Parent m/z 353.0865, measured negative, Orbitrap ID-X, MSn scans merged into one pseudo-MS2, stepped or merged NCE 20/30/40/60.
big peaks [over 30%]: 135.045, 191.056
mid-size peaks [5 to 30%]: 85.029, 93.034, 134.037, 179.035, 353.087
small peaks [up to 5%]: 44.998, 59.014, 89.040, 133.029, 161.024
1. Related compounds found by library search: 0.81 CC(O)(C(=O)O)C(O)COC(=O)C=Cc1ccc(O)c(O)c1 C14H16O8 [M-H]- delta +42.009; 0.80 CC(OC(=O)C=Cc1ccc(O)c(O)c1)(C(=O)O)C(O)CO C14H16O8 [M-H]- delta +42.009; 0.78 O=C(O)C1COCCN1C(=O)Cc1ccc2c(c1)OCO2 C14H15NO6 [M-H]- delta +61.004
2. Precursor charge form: [M-H]-
3. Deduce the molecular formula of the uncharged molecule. C16H18O9
4. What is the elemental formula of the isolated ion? C16H17O9-
5. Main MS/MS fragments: 191.056 C7H11O6-; 179.035 C9H7O4-; 135.045 C8H7O2-
6. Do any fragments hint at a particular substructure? 191.056 = quinate, 179.035 = caffeate, 59.014 = acetate or sugar cross-ring ion
7. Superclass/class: Organic oxygen compounds > Organooxygen compounds > Alcohols and polyols
8. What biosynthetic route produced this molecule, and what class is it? Shikimates and Phenylpropanoids > Phenylpropanoids (C6-C3)
9. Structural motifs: carboxylic acid; ester; phenol; alcohol; benzene ring
10. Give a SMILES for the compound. O=C(O)C1(O)CC(O)C(O)C(OC(=O)C=Cc2ccc(O)c(O)c2)C1
11. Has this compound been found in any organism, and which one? Malus pumila, Malus domestica, Hypericum perforatum, Prunus domestica, among others
